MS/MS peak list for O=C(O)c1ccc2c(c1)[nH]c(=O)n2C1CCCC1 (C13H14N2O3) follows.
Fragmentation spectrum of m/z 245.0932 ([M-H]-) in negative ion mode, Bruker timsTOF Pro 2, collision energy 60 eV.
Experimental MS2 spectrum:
mz,intensity,formula
104.038,49,C6H4N2-
130.054,91,C8H6N2-
132.033,531,C7H4N2O-
133.042,999,C7H5N2O-
143.062,24,C9H7N2-
